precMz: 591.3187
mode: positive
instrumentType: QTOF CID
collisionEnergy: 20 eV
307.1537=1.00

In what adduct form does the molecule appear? [2M+Na]+. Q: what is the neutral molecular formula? C16H20N4O. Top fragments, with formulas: 307.1537 C16H20N4NaO+.
